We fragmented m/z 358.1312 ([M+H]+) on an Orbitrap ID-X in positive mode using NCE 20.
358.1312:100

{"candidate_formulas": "C9H18ClF2N9O2 (-0.2 ppm), C10H24N5O5PS (+1.0 ppm), C19H20ClN3O2 (-1.3 ppm), C16H23NO6S (-1.9 ppm); 34 CHNOPSFCl formulas within 5 ppm", "formula": "C19H20ClN3O2", "smiles": "O=C(COc1ccc(Cl)cc1)N1CCC2CN(c3ccccn3)CC21"}
